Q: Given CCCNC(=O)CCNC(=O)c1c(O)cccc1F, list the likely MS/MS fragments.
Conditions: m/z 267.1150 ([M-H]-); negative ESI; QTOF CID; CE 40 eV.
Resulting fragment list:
  111.026,1.00
  91.019,0.13
  154.032,0.07
